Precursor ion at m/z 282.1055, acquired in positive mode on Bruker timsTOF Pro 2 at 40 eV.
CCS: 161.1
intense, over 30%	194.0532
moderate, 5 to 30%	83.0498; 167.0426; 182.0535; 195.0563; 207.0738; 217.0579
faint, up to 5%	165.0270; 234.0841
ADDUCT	[M+H]+
FORMULA	C13H13F2N3O2
SMILES	C1CC(O)(CNc2ncnc3cc(F)c(F)cc23)CO1
